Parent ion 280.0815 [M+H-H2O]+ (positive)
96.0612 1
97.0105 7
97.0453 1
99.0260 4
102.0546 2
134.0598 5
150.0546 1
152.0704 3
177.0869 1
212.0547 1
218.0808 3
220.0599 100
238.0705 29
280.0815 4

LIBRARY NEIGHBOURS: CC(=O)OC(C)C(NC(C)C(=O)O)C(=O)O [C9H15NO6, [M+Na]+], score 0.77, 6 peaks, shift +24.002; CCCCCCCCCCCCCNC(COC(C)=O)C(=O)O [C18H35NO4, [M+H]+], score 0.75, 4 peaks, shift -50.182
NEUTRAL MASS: 297.0842
FORMULA: C12H16BNO5S
FRAGMENTS: 238.0705 C10H13BNO3S+; 220.0599 C10H11BNO2S+; 97.0105 C5H5S+
NAME: Vaborbactam
SMILES: O=C(O)CC1CCC(NC(=O)Cc2cccs2)B(O)O1
INSTRUMENT: Orbitrap ID-X
COLLISION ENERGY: 30% (normalized)
